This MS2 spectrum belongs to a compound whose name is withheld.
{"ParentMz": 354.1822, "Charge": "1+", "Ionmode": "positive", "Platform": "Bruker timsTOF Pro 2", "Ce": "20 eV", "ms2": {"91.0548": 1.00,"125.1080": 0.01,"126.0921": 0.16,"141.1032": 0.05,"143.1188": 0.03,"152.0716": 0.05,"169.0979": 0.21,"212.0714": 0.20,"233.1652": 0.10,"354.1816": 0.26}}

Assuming [M+H]+, what neutral mass results? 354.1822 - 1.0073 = 353.1749 Da.
Note: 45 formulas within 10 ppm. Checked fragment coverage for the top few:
C13H23N9OS +0.8 ppm, 100%
C11H25FN7O3P +2.5 ppm, 100%
C20H23N3O3 +2.8 ppm, 100%
C10H21F2N9O3 +3.9 ppm, 100%
C15H24ClN7O +5.2 ppm, 100%
Tie-break: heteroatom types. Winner C20H23N3O3 (+2.8 ppm, RDBE 11); runner-up C13H23N9OS needs more element kinds.
Candidate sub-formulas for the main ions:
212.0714 C13H10NO2+, loss of C7H14N2O
169.0979 C8H13N2O2+, loss of C12H11NO
152.0716 C8H10NO2+, loss of C12H14N2O
141.1032 C7H13N2O+, loss of C13H11NO2
126.0921 C7H12NO+, loss of C13H12N2O2
91.0548 C7H7+, loss of C13H17N3O3; benzyl/tropylium
Assigned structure C(C(N)=O)C1CCN(C(=O)c2ccc(OCc3ccccc3)nc2)CC1; molecular formula C20H23N3O3.
